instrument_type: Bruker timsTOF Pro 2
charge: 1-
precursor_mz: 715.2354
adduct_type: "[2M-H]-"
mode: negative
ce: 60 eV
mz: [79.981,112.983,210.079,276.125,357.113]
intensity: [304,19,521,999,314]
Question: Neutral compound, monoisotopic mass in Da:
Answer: 358.1212
Question: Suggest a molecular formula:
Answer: C16H18N6O2S
Question: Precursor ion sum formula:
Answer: C32H35N12O4S2-
Question: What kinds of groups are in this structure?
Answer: sulfonamide, benzene ring, piperidine, pyrimidine
Question: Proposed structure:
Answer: c1ccccc1-c1cc(N2CCC(S(N)(=O)=O)CC2)n2ncnc2n1
